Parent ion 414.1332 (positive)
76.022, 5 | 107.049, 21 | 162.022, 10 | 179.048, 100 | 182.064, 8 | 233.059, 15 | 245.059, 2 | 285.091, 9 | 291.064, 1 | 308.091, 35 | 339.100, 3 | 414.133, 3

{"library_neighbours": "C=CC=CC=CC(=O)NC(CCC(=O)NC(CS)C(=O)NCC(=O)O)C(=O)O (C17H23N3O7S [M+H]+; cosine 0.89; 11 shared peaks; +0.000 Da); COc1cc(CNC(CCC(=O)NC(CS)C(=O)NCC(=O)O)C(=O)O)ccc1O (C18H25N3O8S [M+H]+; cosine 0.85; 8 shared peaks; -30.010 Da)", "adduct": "[M+H]+", "neutral_mass": "413.1257", "formula": "C17H23N3O7S", "groups": "carboxylic acid, amide, phenol, primary amine, thioether, benzene ring", "smiles": "NC(CCC(=O)NC(CSCc1ccc(O)cc1)C(=O)NCC(=O)O)C(=O)O", "name": "S-(4-Hydroxybenzyl)glutathione", "reported_from": "Gastrodia elata", "instrument": "Orbitrap ID-X", "collision_energy": "NCE 20%"}
